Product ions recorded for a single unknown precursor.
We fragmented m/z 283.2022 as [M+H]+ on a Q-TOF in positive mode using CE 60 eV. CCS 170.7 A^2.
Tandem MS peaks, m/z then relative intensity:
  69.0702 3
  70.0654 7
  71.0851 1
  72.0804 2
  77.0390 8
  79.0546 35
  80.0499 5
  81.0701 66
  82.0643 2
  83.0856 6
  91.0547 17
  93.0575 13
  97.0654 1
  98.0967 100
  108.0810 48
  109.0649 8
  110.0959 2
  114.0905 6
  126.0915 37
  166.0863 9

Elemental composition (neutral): C15H26N2O3
Q: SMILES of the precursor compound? CC1CCC(C(N)=O)CN1C(=O)COC1CCCCC1
Title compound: 1-[2-(cyclohexyloxy)acetyl]-6-methylpiperidine-3-carboxamide
